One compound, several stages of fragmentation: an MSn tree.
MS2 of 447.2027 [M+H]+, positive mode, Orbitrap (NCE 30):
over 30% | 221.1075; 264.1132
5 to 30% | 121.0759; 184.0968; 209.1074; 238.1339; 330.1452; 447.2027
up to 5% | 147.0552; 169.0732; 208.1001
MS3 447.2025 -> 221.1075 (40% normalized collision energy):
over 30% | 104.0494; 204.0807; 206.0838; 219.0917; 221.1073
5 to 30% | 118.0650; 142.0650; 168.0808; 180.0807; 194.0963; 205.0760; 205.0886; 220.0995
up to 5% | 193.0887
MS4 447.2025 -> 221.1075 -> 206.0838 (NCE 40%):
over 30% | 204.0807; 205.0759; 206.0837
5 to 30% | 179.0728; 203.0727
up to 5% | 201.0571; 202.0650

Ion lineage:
C25H27N4O4+ -(C10H14N2O4)-> C15H13N2+ -(CH3)-> C14H10N2+
Formula: C25H26N4O4
Smiles: COc1cc(NC(=O)NCC(c2cccnc2)c2c[nH]c3ccccc23)cc(OC)c1OC
Name: 1-[2-(1H-INDOL-3-YL)-2-(PYRIDIN-3-YL)ETHYL]-3-(3,4,5-TRIMETHOXYPHENYL)UREA
